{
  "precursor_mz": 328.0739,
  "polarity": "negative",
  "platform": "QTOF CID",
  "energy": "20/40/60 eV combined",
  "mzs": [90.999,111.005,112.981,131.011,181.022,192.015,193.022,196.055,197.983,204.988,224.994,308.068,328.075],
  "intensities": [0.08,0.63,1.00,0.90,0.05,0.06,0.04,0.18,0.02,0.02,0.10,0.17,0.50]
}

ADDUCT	[M-H]-
FORMULA	C14H14F3N3OS
SMILES	N(Cc1nnc(C(C)(C)C)s1)C(=O)c1ccc(F)c(F)c1F
